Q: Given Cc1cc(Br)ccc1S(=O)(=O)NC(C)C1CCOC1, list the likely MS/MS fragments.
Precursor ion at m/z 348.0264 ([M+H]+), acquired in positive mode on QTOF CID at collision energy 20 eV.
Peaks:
<m_z>263.9522 234.9236 99.0812 81.0721</m_z>
<intensity>119 141 999 454</intensity>
Collision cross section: 166.3
